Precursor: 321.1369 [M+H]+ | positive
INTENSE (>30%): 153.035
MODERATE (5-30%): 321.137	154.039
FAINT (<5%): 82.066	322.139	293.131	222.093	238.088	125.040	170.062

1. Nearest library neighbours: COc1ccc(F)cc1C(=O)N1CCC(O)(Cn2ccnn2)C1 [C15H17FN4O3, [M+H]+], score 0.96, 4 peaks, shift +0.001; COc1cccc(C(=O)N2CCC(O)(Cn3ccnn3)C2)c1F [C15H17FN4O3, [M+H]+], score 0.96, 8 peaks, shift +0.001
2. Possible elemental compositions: C15H17FN4O3 (+3.6 ppm), C15H20ClF3N2 (+9.1 ppm), C8H22F2N6OS2 (+9.9 ppm); 50 CHNOPSFCl formulas within 10 ppm
3. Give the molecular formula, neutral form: C15H17FN4O3
4. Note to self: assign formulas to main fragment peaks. 153.035 C8H6FO2+, 82.066 C5H8N+
5. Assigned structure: COc1cc(C(=O)N2CCC(O)(Cn3ccnn3)C2)ccc1F
6. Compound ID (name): 1-(4-fluoro-3-methoxybenzoyl)-3-[(1H-1,2,3-triazol-1-yl)methyl]pyrrolidin-3-ol
7. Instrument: Bruker timsTOF Pro 2
8. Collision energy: 20 eV
